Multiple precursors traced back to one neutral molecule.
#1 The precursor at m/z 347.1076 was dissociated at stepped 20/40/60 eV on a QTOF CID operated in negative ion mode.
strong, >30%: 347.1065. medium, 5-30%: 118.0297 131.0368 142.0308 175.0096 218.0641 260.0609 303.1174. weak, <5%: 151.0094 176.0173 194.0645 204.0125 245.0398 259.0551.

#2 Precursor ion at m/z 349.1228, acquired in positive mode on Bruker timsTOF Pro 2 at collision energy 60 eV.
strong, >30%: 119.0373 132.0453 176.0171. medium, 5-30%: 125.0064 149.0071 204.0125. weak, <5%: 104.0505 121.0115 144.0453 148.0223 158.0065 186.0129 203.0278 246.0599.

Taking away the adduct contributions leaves 348.1149 from 347.1076 as [M-H]-; 348.1155 from 349.1228 as [M+H]+.
{"formula": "C17H20N2O4S", "fragments": "from the [M-H]- precursor, 303.1174 C16H19N2O2S-, 260.0609 C13H12N2O2S-, 259.0551 C13H11N2O2S-, 218.0641 C12H12NOS-, 175.0096 C9H5NOS-", "smiles": "CC(C)Oc1ccc(-c2nc(C(=O)NC(C)(C)C(=O)O)cs2)cc1"}
